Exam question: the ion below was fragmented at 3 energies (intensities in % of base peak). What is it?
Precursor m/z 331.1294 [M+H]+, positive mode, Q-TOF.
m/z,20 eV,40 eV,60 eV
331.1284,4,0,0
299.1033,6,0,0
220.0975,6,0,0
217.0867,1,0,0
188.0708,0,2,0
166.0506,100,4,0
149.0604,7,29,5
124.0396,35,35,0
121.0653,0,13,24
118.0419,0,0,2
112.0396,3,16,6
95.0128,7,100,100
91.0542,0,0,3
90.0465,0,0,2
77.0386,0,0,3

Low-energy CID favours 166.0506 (C8H8NO3+), whereas high-energy CID favours 95.0128 (C5H3O2+).
Formula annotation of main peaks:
166.0506 C8H8NO3+; 149.0604 C9H9O2+; 124.0396 C6H6NO2+; 121.0653 C8H9O+; 112.0396 C5H6NO2+; 95.0128 C5H3O2+
From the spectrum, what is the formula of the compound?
C17H18N2O5
Resolved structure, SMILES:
COC(=O)c1ccc(CNC(=O)CCNC(=O)c2ccco2)cc1
